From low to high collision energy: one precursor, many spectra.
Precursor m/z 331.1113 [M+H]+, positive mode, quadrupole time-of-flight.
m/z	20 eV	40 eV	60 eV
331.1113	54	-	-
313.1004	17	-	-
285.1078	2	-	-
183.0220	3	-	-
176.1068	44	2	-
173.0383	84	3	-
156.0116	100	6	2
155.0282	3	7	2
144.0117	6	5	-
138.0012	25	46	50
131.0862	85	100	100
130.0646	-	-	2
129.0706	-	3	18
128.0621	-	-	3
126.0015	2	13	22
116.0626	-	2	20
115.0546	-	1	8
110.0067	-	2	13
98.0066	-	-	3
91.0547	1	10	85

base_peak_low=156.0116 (C6H6NO2S+); base_peak_high=131.0862 (C10H11+)
Fragments: 313.1004 C17H17N2O2S+, 176.1068 C11H14NO+, 156.0116 C6H6NO2S+, 138.0012 C6H4NOS+, 131.0862 C10H11+, 129.0706 C10H9+, 126.0015 C5H4NOS+, 116.0626 C9H8+
Formula: C17H18N2O3S
Smiles: O=C(O)c1csc(CCNC(=O)C2CCCc3ccccc32)n1
